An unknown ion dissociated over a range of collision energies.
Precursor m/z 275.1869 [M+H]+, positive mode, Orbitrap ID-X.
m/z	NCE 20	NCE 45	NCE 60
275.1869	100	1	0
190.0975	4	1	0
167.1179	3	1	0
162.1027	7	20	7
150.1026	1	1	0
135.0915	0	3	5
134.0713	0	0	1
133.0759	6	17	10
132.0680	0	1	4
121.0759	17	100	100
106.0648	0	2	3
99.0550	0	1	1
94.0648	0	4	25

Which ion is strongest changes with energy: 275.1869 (C15H23N4O+) at the low end, 121.0759 (C7H9N2+) at the high end.
{"fragments": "162.1027 C9H12N3+, 133.0759 C8H9N2+, 121.0759 C7H9N2+, 94.0648 C6H8N+", "formula": "C15H22N4O", "smiles": "Nc1ccnc2c1CN(CC(=O)NCC1CCC1)CC2"}
